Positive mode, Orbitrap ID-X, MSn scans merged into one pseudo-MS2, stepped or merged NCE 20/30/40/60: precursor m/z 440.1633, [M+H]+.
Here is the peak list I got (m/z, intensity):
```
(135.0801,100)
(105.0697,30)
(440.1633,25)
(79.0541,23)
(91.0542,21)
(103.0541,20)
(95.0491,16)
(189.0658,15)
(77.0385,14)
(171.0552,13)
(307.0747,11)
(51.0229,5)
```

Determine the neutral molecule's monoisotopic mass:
439.1566
Q: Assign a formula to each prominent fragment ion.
135.0801 C9H11O+; 105.0697 C8H9+; 79.0541 C6H7+
Hallmark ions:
91.0542 = benzyl/tropylium; 77.0385 = phenyl
Molecular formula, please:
C23H25N3O4S
How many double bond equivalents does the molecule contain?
13
Substructures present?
amide; sulfone; methoxy; benzene ring; pyrazole
In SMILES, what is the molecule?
COc1ccc(CCNC(=O)c2cc(-c3ccccc3)n(C3CCS(=O)(=O)C3)n2)cc1
